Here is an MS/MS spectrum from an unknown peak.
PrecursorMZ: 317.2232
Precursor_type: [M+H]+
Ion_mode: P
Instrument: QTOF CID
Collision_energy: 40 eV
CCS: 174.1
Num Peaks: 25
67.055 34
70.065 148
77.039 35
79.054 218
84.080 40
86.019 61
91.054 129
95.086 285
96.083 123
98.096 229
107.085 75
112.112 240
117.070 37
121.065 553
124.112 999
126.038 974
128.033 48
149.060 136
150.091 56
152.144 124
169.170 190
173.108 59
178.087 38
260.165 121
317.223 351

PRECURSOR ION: C19H29N2O2+
FORMULA: C19H28N2O2
SMILES: CCN1CCCC1C1CCCN1C(=O)Cc1cccc(OC)c1
